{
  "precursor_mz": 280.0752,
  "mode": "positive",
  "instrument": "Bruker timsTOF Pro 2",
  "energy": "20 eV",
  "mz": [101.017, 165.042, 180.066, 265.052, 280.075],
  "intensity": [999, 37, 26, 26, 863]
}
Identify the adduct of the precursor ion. [M+H]+
What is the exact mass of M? 279.0678
What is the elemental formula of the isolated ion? C12H14N3O3S+
Which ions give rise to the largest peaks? 165.042 C8H7NO3+, 101.017 C3H5N2S+
Which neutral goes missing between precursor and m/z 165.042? C4H7N2S
Neutral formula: C12H13N3O3S
Report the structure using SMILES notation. COc1ccc(OC)c(NC(=O)c2snnc2C)c1
